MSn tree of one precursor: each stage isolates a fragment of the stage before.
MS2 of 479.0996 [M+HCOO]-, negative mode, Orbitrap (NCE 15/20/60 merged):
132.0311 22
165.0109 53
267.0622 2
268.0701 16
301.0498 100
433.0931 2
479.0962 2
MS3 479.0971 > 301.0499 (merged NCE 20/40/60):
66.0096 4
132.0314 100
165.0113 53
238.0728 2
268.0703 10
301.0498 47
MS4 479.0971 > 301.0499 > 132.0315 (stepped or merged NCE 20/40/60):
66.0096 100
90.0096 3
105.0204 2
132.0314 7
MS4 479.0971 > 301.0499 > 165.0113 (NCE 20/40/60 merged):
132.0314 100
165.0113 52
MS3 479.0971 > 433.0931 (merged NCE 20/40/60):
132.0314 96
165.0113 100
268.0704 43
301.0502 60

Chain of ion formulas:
C18H19N6O8S- -(CH2O2)-> C17H17N6O6S-
FORMULA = C17H18N6O6S
SMILES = n1(C2OC(CO)C(O)C2O)cnc2c(SCc3ccc([N+](=O)[O-])cc3)nc(N)nc21
NAME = NBTGR
